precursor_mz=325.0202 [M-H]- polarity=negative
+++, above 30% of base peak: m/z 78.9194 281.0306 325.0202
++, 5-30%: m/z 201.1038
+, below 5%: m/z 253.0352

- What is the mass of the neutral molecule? 326.0266
- Give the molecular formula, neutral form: C13H15BrN2O3
- Neutral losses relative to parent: CO2 (carbon dioxide) to 281.0306
- Structural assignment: Cc1c(Br)cncc1C(=O)N1CCCCC1C(=O)O
- MS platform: Bruker timsTOF Pro 2
- CE: 20/40/60 eV combined
- Collision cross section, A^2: 165.3
